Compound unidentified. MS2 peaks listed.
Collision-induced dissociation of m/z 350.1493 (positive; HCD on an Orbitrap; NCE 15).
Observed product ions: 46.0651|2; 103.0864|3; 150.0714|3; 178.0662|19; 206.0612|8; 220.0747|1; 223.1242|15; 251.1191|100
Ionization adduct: [M+H]+
What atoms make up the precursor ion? C15H20F4N3O2+
m/z 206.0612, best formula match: C11H9FNO2+
Which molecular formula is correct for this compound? C15H19F4N3O2
Propose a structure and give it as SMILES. CCNC(=O)CNC(=O)C(NCC(F)(F)F)c1ccc(F)cc1C
